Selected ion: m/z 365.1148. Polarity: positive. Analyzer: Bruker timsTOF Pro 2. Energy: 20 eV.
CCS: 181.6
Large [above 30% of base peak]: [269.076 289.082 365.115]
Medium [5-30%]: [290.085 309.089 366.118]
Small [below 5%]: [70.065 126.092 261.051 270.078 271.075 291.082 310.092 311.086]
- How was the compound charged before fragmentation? [M+H]+
- MONOISOTOPIC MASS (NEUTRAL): 364.1068
- Formula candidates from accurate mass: C16H23F2O3PS (+0.5 ppm), C15H19F3N2O3S (+1.9 ppm), C12H23F2O8P (-6.4 ppm), C16H18FN4O3P (-7.0 ppm); 130 CHNOPSFCl formulas within 10 ppm
- Formula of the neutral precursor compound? C15H19F3N2O3S
- Key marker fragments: 70.065 = pyrrolinium (proline/pyrrolidine immonium)
- Substructures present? amide, sulfone, aniline nitrogen, benzene ring, pyrrolidine, trifluoromethyl
- Compound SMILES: CCC(=O)N1CCC(Nc2ccc(S(C)(=O)=O)cc2C(F)(F)F)C1
